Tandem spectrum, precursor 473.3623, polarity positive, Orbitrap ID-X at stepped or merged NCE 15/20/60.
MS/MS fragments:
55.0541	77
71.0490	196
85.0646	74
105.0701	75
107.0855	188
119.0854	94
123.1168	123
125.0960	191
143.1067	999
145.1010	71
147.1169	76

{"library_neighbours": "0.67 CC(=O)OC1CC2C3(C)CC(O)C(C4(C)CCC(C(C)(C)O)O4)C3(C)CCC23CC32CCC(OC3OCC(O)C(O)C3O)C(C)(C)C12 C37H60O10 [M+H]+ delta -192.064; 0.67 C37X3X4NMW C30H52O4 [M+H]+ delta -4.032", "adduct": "[M+H-H2O]+", "formula": "C30H50O5", "fragments": "143.1067 C8H15O2+; 125.0960 C8H13O+; 71.0490 C4H7O+", "np_class": "Terpenoids / Triterpenoids", "groups": "alcohol; steroid-type tetracycle", "smiles": "CC(C)(O)C1CCC(C)(C2C(O)CC3(C)C4CC(O)C5C(C)(C)C(O)CCC56CC46CCC23C)O1", "name": "Cycloastragenol", "main_family": "Fabaceae"}
